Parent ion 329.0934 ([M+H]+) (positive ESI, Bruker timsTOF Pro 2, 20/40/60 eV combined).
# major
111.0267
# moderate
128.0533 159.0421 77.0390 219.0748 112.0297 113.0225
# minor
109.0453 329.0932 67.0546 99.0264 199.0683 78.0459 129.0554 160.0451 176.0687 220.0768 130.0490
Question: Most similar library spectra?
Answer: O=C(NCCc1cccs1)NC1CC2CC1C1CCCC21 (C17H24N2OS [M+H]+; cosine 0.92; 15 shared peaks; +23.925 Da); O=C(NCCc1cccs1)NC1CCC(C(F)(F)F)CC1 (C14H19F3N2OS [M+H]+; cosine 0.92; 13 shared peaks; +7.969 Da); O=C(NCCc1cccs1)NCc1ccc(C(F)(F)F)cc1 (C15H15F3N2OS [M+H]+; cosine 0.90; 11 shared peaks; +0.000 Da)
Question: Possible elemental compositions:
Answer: C15H15F3N2OS (+1.2 ppm), C17H16ClF3O (+5.9 ppm), C11H15F3N2O6 (-6.4 ppm); 83 CHNOPSFCl formulas within 10 ppm
Question: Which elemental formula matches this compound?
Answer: C15H15F3N2OS
Question: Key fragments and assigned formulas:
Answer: 219.0748 C9H10F3N2O+, 159.0421 C8H6F3+, 128.0533 C6H10NS+, 111.0267 C6H7S+, 109.0453 C7H6F+, 77.0390 C6H5+
Question: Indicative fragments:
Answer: 77.0390 = phenyl
Question: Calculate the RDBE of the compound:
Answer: 8
Question: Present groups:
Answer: urea; benzene ring; thiophene; trifluoromethyl
Question: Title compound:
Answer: 3-[2-(thiophen-2-yl)ethyl]-1-{[3-(trifluoromethyl)phenyl]methyl}urea
Question: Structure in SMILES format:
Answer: O=C(NCCc1cccs1)NCc1cccc(C(F)(F)F)c1
